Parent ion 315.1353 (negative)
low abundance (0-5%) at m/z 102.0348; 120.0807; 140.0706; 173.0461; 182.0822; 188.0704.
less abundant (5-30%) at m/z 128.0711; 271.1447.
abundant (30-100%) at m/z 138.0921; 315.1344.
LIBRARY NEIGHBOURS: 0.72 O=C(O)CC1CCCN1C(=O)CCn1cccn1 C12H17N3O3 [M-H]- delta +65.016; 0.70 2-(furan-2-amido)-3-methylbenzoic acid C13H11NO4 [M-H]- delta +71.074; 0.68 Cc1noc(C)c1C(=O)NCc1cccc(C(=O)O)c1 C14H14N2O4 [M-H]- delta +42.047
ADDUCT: [M-H]-
FORMULA: C17H20N2O4
SMILES: COc1ccc(-c2cc(CN3CCCC3(C)C(=O)O)on2)cc1
NAME: 1-{[3-(4-methoxyphenyl)-1,2-oxazol-5-yl]methyl}-2-methylpyrrolidine-2-carboxylic acid
INSTRUMENT: Bruker timsTOF Pro 2
COLLISION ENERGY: 20 eV
CCS: 195.4
